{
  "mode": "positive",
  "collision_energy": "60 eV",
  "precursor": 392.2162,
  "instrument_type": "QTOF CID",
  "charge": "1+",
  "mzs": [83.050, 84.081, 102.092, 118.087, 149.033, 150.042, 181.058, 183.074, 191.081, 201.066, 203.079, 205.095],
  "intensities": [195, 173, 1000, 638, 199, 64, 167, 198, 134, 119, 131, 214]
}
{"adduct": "[M+H]+", "formula": "C18H28F3N3O3", "smiles": "CN(CC(O)COC1CCOCC1)CC1CCc2nc(C(F)(F)F)cn2C1"}
